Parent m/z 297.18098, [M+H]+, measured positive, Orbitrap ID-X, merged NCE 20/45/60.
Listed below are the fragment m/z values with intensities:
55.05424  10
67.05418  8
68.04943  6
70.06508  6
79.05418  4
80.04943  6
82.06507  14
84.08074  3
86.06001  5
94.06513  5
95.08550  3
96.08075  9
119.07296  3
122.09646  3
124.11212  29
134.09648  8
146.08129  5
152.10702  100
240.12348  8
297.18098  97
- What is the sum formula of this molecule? C15H24N2O4
- Precursor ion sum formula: C15H25N2O4+
- MS2 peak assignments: 152.10702 C9H14NO+, 124.11212 C8H14N+, 82.06507 C5H8N+
- Structure, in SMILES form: COC(=O)C1CC(O)CN1C(=O)C1CCN(C2CC2)CC1
